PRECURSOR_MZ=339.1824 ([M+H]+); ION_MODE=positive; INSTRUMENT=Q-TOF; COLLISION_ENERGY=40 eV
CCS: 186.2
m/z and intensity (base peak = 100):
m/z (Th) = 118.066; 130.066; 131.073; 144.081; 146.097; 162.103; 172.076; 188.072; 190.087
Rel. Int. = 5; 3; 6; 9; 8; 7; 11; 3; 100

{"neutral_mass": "338.1743", "formula": "C19H22N4O2", "smiles": "O=C(O)c1cccc2c1CCCN2Cc1nnc(C2CC2)n1C1CC1"}
